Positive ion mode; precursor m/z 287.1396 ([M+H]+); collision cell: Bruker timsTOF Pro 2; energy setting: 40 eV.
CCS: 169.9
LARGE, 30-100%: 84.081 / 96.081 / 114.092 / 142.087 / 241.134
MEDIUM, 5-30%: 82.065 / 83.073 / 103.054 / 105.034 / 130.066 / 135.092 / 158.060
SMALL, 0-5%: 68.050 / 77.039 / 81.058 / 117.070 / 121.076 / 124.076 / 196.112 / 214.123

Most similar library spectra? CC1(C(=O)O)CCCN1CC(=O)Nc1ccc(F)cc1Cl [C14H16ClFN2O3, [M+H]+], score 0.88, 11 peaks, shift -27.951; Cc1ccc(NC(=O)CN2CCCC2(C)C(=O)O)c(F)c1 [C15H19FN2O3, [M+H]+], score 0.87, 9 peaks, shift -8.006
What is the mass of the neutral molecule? 286.1317
Neutral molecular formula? C16H18N2O3
DBE: 9
SMILES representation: CC1(C(=O)O)CCCN1Cc1cc(-c2ccccc2)on1
